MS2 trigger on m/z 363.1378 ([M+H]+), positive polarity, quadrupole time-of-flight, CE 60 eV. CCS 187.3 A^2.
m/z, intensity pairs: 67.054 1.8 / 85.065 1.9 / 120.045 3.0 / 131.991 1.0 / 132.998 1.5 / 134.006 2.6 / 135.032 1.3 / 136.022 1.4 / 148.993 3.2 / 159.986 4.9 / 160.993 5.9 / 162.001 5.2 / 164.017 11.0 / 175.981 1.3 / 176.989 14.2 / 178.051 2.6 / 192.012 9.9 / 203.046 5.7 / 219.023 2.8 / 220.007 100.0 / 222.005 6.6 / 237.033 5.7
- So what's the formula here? C18H22N2O4S
- 2D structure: CCCSc1nc2cc(C(=O)OC)ccc2c(=O)n1CC1CCCO1
- Record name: methyl 4-oxo-3-[(oxolan-2-yl)methyl]-2-(propylsulfanyl)-3,4-dihydroquinazoline-7-carboxylate
